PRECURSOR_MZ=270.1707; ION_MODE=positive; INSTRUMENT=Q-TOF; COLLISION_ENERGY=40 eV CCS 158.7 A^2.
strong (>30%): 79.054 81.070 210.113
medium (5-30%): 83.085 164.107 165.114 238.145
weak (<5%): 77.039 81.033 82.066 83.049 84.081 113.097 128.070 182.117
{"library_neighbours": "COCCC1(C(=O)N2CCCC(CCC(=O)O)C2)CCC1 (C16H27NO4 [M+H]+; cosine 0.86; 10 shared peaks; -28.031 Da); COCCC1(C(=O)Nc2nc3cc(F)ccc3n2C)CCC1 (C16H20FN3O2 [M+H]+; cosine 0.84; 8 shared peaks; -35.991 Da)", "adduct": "[M+H]+", "formula": "C14H23NO4", "fragments": "210.113 C11H16NO3+; 81.070 C6H9+; 79.054 C6H7+", "groups": "carboxylic acid, amide, methoxy, pyrrolidine", "smiles": "COCCC1(C(=O)N2CCC(C)(C(=O)O)C2)CCC1"}
